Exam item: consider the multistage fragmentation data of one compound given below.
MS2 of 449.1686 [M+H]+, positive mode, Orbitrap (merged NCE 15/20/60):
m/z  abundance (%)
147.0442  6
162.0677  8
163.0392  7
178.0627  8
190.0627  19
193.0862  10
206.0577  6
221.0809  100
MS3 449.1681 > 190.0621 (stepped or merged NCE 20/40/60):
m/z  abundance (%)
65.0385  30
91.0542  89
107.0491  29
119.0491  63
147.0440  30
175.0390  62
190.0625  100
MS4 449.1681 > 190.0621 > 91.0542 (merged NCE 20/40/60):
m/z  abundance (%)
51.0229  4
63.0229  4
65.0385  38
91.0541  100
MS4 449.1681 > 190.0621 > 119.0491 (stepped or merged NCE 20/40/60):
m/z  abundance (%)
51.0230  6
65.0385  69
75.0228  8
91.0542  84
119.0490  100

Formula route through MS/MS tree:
C23H24F3N2O4+ -(C12H14F3N2O)-> C11H10O3+ -(C4H3O3)-> C7H7+
C23H24F3N2O4+ -(C12H14F3N2O)-> C11H10O3+ -(C3H3O2)-> C8H7O+
formula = C23H23F3N2O4
smiles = COc1cc(C=CC(=O)NCCn2c(C(F)(F)F)cc3ccccc32)cc(OC)c1OC
name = TG6-10-1
